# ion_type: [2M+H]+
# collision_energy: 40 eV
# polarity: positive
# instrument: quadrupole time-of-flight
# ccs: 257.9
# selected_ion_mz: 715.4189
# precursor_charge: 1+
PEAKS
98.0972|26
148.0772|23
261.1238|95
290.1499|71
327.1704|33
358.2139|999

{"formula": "C20H27N3O3", "rdbe": "9", "groups": "amide; lactam; benzene ring", "smiles": "CNC(=O)c1ccc(CN(C)C(=O)C2CC(=O)N(C3CCCC3)C2)cc1"}
